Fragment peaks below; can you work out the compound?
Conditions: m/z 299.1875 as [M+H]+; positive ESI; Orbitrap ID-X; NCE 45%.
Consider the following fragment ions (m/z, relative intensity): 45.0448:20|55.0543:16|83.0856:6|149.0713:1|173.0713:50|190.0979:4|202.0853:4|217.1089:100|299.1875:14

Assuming [M+H]+, what neutral mass results? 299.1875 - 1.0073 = 298.1802 Da.
Searched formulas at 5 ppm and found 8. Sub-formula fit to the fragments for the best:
C14H23FN4O2 -0.9 ppm, 21%
C9H24ClFN8 +1.9 ppm, 98%
C15H27N2O2P -2.7 ppm, 21%
C17H22N4O +2.9 ppm, 100%
C17H30S2 +4.5 ppm, 63%
Looks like C17H22N4O is the answer: fragments fit, +2.9 ppm, RDBE 9.
Taking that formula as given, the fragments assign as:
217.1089 C11H13N4O+, loss of C6H10
202.0853 C10H10N4O+, loss of C7H13
83.0856 C6H11+, loss of C11H12N4O
55.0543 C4H7+, loss of C13H16N4O
Bond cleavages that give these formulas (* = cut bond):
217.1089 *Nc1cc(Nc2ccc(OC)cc2)ncn1
202.0853 *Nc1cc(Nc2ccc(O*)cc2)ncn1
83.0856 *C1CCCCC1
The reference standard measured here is VUT-MK142, C17H22N4O, COc1ccc(Nc2cc(NC3CCCCC3)ncn2)cc1.
Some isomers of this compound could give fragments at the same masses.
